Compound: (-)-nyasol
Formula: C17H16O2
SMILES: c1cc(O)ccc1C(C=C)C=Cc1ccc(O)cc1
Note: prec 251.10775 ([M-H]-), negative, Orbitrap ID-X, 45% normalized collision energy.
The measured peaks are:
m/z,norm. int. (%),Annotation
251.10683,25,C17H15O2-
249.09119,13,
236.08366,13,
235.07558,58,
224.08337,8,C15H12O2-
222.06807,16,
221.06009,7,
209.09668,9,C15H13O-
158.07346,10,C11H10O-
157.06572,24,C11H9O-
156.05788,9,
145.06545,11,
143.04987,26,
132.05803,15,C9H8O-
131.05011,6,C9H7O-
130.04216,17,C9H6O-
119.04995,21,C8H7O-
117.03422,20,C8H5O-
93.03430,100,C6H5O-
